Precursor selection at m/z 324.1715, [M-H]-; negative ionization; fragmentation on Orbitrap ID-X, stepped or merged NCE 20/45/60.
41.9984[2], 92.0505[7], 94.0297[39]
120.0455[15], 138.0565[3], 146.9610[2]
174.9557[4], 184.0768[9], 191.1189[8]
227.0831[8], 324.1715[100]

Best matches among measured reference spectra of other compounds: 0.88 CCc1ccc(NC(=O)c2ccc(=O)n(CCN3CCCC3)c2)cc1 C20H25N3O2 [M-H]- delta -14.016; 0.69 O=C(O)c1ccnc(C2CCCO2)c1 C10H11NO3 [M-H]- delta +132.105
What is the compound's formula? C19H23N3O2
Can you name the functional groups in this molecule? amide, tertiary amine, benzene ring, pyridine, pyrrolidine
Annotated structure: O=C(NCc1ccccc1)c1ccc(=O)n(CCN2CCCC2)c1
Name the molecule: N-BENZYL-6-OXO-1-[2-(PYRROLIDIN-1-YL)ETHYL]-1,6-DIHYDROPYRIDINE-3-CARBOXAMIDE
